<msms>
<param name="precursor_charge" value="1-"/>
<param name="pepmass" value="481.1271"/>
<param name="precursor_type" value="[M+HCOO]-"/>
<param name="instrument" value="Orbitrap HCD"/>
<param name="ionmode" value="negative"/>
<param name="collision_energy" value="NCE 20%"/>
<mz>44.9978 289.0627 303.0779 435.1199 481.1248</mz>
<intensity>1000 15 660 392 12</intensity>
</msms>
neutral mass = 436.1289
candidate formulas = C22H25ClO7 (0.0 ppm), C17H29F4O2PS2 (+1.4 ppm), C17H25ClF4O6 (+3.0 ppm), C28H20O5 (-5.0 ppm); 130 CHNOPSFCl formulas within 5 ppm
formula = C22H25ClO7
fragments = 435.1199 C22H24ClO7-, 303.0779 C17H16ClO3-
rdbe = 10
class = Benzenoids > Benzene and substituted derivatives > Diphenylmethanes
groups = alcohol; benzene ring; aryl chloride
smiles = CCOc1ccc(Cc2cc(C34OCC(CO)(O3)C(O)C(O)C4O)ccc2Cl)cc1
name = Ertugliflozin
